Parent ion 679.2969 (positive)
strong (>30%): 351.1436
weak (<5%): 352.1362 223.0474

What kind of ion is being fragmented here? [2M+Na]+. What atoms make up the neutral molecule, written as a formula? C17H20N4O3. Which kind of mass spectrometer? Bruker timsTOF Pro 2. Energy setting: 60 eV. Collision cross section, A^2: 235.5.
